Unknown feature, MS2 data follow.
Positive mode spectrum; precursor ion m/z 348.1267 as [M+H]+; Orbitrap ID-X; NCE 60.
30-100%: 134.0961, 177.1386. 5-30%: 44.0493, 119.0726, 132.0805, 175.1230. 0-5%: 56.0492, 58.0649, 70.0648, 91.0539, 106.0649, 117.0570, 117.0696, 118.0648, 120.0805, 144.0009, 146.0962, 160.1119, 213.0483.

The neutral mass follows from [M+H]+ as 348.1267 - 1.0073 = 347.1194 Da.
The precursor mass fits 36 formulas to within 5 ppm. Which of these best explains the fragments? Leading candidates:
C17H19FN3O2P -1.3 ppm, 100%
C18H19ClFN3O -1.9 ppm, 100%
C13H16F3N5O3 -3.2 ppm, 100%
On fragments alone C18H19ClFN3O and C13H16F3N5O3 are a draw. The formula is C18H19ClFN3O (-1.9 ppm, RDBE 10).
Subformula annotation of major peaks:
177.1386 C11H17N2+, loss of C7H3ClFNO
175.1230 C11H15N2+, loss of C7H5ClFNO
134.0961 C9H12N+, loss of C9H8ClFN2O
132.0805 C9H10N+, loss of C9H10ClFN2O
120.0805 C8H10N+, loss of C10H10ClFN2O
119.0726 C8H9N+, loss of C10H11ClFN2O
44.0493 C2H6N+, loss of C16H14ClFN2O
Our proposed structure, Cc1ccccc1N1CCN(C(=O)Nc2ccc(F)c(Cl)c2)CC1, matches the formula C18H19ClFN3O.
